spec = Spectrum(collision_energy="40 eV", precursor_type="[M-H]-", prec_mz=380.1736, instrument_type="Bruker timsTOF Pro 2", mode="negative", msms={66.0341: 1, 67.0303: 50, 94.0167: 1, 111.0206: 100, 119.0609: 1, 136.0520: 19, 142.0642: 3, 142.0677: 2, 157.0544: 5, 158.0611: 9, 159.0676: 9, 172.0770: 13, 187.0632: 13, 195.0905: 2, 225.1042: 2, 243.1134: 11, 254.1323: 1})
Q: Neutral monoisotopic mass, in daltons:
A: 381.1801
Q: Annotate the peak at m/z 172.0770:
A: C11H10NO-
Q: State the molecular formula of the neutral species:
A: C20H23N5O3
Q: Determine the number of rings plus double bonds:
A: 12
Q: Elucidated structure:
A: COc1cccc(-n2nc(C)c(C3COCCN3C(=O)c3cc[nH]n3)c2C)c1
